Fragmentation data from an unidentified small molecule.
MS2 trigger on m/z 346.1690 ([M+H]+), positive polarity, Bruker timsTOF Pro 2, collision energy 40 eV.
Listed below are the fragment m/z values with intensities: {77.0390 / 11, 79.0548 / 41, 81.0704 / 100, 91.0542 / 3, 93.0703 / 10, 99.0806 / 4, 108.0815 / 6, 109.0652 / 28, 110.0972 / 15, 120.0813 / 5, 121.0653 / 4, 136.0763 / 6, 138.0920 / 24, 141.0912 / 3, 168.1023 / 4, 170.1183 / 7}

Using [M+H]+, the arithmetic 346.1690 - 1.0073 gives 345.1617 Da for M.
Elemental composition C16H27NO5S (+2.1 ppm, RDBE 4), picked from 48 formulas within 10 ppm.
Top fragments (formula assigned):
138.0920 C8H12NO+, loss of C8H16O4S
110.0972 C7H12N+, loss of C9H16O5S
109.0652 C7H9O+, loss of C9H19NO4S
81.0704 C6H9+, loss of C10H19NO5S
79.0548 C6H7+, loss of C10H21NO5S
Final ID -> COC(=O)C1CC12CCN(S(=O)(=O)CC(OC)C1CCC1)CC2 | C16H27NO5S
